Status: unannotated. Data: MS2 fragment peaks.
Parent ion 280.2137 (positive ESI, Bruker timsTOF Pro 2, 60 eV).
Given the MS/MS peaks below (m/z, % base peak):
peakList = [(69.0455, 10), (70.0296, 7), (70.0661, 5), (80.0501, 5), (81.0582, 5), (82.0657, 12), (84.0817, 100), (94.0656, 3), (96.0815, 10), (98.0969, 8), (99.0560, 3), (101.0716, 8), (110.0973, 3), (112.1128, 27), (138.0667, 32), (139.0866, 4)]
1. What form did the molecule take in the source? [M+H]+
2. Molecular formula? C14H25N5O
3. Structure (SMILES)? CN(CC1(N(C)C)CCC1)C(=O)NCCn1ccnc1
4. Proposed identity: 3-{[1-(dimethylamino)cyclobutyl]methyl}-1-[2-(1H-imidazol-1-yl)ethyl]-3-methylurea
